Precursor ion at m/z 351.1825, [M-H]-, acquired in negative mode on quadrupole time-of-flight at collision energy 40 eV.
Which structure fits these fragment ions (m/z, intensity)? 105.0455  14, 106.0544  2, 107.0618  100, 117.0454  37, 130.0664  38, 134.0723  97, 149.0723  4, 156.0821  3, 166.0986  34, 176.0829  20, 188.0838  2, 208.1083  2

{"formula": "C20H24N4O2", "smiles": "c1cc(C)c2[nH]cc(CCC(=O)N3CC(OC)CC3c3ncc[nH]3)c2c1"}
